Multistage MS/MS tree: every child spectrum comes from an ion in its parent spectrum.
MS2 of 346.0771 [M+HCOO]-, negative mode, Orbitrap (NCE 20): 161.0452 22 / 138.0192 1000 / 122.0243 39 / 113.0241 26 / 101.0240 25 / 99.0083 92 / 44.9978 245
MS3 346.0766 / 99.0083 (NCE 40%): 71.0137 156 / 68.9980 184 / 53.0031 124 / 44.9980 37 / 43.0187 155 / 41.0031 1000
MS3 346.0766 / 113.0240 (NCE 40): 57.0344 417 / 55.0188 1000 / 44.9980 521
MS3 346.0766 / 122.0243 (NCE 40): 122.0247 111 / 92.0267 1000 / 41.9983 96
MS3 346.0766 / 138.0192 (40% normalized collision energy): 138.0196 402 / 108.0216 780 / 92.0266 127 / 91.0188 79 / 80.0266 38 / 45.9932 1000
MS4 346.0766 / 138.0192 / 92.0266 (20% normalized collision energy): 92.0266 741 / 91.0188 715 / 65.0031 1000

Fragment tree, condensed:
C13H16NO10-, minus C9H13NO7 gives C4H3O3-
C13H16NO10-, minus C8H11NO7 gives C5H5O3-
C13H16NO10-, minus C7H12O8 gives C6H4NO2-
C13H16NO10-, minus C7H12O7 gives C6H4NO3-, minus NO2 gives C6H4O-
formula: C12H15NO8
class: Organooxygen compounds / Carbohydrates and carbohydrate conjugates
smiles: O=[N+]([O-])c1ccccc1OC1OC(CO)C(O)C(O)C1O
